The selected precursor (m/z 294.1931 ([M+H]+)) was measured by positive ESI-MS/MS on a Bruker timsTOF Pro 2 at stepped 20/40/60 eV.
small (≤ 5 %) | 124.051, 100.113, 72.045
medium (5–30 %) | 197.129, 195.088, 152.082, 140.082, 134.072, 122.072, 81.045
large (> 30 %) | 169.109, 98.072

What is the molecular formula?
C14H23N5O2
Annotated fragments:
169.109 C7H13N4O+, 152.082 C7H10N3O+, 98.072 C4H8N3+
Structure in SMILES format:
Cn1ccc(NC(=O)CCNC(=O)NC2CCCCC2)n1
